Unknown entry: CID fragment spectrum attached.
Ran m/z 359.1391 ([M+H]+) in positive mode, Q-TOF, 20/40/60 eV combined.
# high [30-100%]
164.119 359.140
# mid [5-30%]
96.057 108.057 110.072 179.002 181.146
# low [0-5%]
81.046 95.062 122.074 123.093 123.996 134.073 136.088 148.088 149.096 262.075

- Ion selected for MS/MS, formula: C17H20ClN6O+
- Assign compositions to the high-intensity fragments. 181.146 C9H17N4+, 179.002 C8H4ClN2O+, 110.072 C5H8N3+, 96.057 C4H6N3+
- Which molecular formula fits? C17H19ClN6O
- Translate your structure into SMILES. Cn1nccc1N1CCCC(NC(=O)c2n[nH]c3ccc(Cl)cc23)C1
